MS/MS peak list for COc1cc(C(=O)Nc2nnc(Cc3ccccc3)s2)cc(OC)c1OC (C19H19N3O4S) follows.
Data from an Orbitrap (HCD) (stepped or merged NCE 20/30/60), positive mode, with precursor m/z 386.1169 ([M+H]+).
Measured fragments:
| m/z | rel. int. | ion |
|---|---|---|
| 195.065 | 999 | C10H11O4+ |
| 386.117 | 361 | C19H20N3O4S+ |
| 152.047 | 136 |  |
| 139.075 | 95 | C8H11O2+ |
| 124.052 | 58 | C7H8O2+ |
| 79.054 | 53 | C6H7+ |
| 167.070 | 44 | C9H11O3+ |
| 109.065 | 41 | C7H9O+ |
| 185.081 | 39 |  |
| 122.036 | 33 |  |
| 81.033 | 28 |  |
| 96.057 | 27 |  |
| 95.049 | 27 |  |
| 81.070 | 26 |  |
| 218.038 | 20 | C10H8N3OS+ |
